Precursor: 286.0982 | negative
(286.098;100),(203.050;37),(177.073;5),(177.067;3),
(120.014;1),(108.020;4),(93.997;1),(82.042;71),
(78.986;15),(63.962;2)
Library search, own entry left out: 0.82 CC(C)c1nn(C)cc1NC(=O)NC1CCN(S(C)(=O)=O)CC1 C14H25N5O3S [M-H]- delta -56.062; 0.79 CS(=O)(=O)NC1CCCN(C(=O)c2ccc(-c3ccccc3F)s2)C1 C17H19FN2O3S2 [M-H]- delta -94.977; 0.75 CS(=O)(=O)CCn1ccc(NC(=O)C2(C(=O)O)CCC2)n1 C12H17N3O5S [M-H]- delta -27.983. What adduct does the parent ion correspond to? [M-H]-. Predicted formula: C10H17N5O3S. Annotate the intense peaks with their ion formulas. 203.050 C7H11N2O3S-; 82.042 C3H4N3-; 78.986 CH3O2S-. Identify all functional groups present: sulfonamide, urea, piperidine, pyrazole. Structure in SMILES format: CS(=O)(=O)N1CCC(NC(=O)Nc2cn[nH]c2)CC1. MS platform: Bruker timsTOF Pro 2. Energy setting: 20 eV. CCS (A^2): 159.3.
